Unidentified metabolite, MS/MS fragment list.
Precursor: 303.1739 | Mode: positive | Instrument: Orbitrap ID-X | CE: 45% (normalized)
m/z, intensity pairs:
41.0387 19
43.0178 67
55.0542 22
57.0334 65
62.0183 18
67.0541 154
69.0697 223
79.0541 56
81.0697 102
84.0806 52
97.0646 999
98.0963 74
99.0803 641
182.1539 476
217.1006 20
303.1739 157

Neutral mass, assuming [M+H]+: 303.1739 - 1.0073 = 302.1666 Da.
Note: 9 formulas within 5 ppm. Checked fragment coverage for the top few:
C12H20F2N6O -0.1 ppm, 99%
C14H26N2O3S +0.7 ppm, 100%
C14H23F5O -0.9 ppm, 35%
C22H22O -1.5 ppm, 79%
C9H21F3N6O2 -3.9 ppm, 39%
The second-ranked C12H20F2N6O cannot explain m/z 62.0183, whereas C14H26N2O3S assigns it as C2H6S+.
Note: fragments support C14H26N2O3S best. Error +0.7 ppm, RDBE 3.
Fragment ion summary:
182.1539 C11H20NO+, loss of C3H7NO2S
99.0803 C6H11O+, loss of C8H16N2O2S
98.0963 C6H12N+, loss of C8H15NO3S
97.0646 C6H9O+, loss of C8H18N2O2S
81.0697 C6H9+, loss of C8H18N2O3S
69.0697 C5H9+, loss of C9H18N2O3S
67.0541 C5H7+, loss of C9H20N2O3S
Parts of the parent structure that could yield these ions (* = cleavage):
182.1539 *C1CCN(CC2CCOCC2)CC1
99.0803 *CC1CCOCC1
98.0963 *CN1CCC(*)CC1
97.0646 *CC1CCOCC1
The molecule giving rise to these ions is O=S(=O)(NC1CCN(CC2CCOCC2)CC1)C1CC1 (C14H26N2O3S).
